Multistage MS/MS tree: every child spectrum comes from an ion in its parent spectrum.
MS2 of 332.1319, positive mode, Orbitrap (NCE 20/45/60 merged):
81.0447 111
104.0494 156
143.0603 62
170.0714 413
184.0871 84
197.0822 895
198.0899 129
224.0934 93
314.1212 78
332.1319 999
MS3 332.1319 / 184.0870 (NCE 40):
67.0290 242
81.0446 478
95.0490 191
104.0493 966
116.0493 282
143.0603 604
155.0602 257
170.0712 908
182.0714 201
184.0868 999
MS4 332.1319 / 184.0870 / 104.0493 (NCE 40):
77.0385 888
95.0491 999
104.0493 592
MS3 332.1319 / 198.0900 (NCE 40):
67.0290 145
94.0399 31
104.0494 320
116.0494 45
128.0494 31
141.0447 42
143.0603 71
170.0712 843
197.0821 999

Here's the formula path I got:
C16H16F2N5O+, minus C5H6F2NO gives C11H10N4+
The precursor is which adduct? [M+H]+. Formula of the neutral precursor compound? C16H15F2N5O. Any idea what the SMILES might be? Cn1nc(-c2ccccc2)c2c(NC(=O)C3CC3C(F)F)[nH]nc21.
